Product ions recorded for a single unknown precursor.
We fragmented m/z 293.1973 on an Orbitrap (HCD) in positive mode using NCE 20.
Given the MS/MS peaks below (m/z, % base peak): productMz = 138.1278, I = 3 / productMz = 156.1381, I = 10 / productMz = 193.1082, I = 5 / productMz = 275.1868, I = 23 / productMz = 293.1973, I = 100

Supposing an [M+H]+ ion, M works out to 293.1973 - 1.0073 = 292.1900 Da.
Exam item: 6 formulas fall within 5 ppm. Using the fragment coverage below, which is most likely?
C15H24N4O2 +0.3 ppm, 100%
C15H32OS2 +1.9 ppm, 69%
C10H25ClN8 +3.3 ppm, 19%
C12H25FN4O3 -3.6 ppm, 88%
C14H28O6 +4.9 ppm, 0%
C15H24N4O2 accounts for the largest share of fragment intensity and is selected (+0.3 ppm, RDBE 6).
Given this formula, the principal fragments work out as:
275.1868 C15H23N4O+, loss of water (H2O)
193.1082 C9H13N4O+, loss of C6H12O
156.1381 C9H18NO+, loss of C6H7N3O
It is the C15H24N4O2 compound drawn as Cn1cc(N2CCC(N3CCC(O)C(C)(C)C3)C2=O)cn1.
